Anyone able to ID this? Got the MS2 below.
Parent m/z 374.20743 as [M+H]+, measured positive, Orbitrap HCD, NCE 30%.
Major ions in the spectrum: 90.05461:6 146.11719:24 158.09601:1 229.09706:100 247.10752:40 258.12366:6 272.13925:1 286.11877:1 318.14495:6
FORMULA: C20H27N3O4
SMILES: CCC(C)N(CC(=O)OC)C(=O)c1nn(-c2ccc(C(C)C)cc2)cc1O
